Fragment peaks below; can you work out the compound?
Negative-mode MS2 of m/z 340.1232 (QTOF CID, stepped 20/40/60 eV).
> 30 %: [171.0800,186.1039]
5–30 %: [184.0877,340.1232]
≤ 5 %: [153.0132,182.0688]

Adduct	[M-H]-
Neutral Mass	341.1310
Formula	C17H19N5OS
Smiles	Cc1csc(CNC(=O)Nc2cc(-c3ccccc3C)nn2C)n1
